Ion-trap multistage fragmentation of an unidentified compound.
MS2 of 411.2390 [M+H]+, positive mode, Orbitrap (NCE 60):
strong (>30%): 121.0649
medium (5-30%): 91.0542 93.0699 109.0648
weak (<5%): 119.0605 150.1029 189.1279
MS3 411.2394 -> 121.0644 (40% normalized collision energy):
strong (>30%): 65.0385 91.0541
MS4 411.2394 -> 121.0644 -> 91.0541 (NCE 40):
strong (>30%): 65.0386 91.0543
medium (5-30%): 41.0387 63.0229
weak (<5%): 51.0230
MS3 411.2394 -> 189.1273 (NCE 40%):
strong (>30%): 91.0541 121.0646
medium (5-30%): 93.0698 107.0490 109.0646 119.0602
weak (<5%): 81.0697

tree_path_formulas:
C23H31N4O3+ -(C15H22N4O2)-> C8H9O+ -(CH2O)-> C7H7+
C23H31N4O3+ -(C10H14N4O2)-> C13H17O+
{"formula": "C23H30N4O3", "smiles": "COc1ccccc1C1(C(=O)NC2CCCN(c3ccn(C)n3)C2=O)CCCCC1"}
